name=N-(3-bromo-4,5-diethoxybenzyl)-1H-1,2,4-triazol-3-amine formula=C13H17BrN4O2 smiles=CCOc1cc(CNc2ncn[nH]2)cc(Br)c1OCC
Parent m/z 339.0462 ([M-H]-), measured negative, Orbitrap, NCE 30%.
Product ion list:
strong (>30%): 78.9183 82.0279 339.0456 231.0879
medium (5-30%): 187.0618 171.0670 203.0567 202.0488
